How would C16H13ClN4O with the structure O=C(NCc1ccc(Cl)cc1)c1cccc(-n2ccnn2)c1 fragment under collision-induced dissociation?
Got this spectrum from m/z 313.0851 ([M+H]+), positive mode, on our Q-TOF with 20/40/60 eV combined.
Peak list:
strong (>30%): 125.0159 [C7H6Cl+] 313.0857 [C16H14ClN4O+]
medium (5-30%): 89.0391 [C7H5+] 124.0513 145.0640
weak (<5%): 91.0419 [C6H5N+] 99.0004 116.0500 [C8H6N+] 171.0691 175.0318
